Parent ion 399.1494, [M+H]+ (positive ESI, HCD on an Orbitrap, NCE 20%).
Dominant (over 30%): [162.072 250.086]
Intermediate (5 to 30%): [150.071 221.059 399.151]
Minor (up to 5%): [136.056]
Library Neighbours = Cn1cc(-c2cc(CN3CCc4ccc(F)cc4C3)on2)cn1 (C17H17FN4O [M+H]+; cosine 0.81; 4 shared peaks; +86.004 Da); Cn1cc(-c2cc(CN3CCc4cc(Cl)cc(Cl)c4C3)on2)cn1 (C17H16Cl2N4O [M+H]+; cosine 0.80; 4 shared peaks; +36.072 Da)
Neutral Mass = 398.1418
Formula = C20H19F5N2O
Class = Tryptamines and derivatives
Smiles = Fc1ccc2c(CCNCc3cccc(OCC(F)(F)C(F)F)c3)c[nH]c2c1
Name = Idalopirdine
